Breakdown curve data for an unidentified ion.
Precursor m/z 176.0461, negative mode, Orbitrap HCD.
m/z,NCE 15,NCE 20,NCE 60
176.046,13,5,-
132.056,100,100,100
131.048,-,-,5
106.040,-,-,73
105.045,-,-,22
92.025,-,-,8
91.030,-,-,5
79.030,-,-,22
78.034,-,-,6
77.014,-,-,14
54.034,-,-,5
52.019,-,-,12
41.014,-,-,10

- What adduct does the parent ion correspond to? [M-H]-
- Major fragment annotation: 132.056 C7H6N3-
- What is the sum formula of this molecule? C8H7N3O2
- Annotation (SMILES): c1(C(=O)O)c(C)nc2ncccn12
